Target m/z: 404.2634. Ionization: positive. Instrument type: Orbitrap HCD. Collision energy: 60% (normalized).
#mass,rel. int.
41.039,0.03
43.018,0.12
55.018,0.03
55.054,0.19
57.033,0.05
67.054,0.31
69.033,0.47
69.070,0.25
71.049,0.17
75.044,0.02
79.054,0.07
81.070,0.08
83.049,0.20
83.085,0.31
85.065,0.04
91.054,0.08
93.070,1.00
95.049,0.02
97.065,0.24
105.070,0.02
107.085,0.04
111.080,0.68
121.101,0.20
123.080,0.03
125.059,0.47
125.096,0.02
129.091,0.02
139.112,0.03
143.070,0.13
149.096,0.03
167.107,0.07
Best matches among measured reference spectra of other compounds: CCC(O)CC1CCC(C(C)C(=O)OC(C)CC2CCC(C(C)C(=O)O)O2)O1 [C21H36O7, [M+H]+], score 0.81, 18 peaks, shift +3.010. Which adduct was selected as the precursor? [M+NH4]+. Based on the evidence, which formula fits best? C20H34O7. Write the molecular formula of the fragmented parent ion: C20H38NO7+. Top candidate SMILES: CC(O)CC1CCC(C(C)C(=O)OC(C)CC2CCC(C(C)C(=O)O)O2)O1.
